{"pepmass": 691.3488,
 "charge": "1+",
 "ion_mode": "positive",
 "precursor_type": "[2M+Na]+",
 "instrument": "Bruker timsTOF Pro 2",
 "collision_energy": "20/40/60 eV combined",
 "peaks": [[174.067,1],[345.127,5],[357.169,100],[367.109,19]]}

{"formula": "C20H22N4O", "smiles": "c1cccc(C)c1C1(CNC(=O)CN(C)c2ccc(C#N)cn2)CC1", "name": "2-[(5-cyanopyridin-2-yl)(methyl)amino]-N-{[1-(2-methylphenyl)cyclopropyl]methyl}acetamide"}
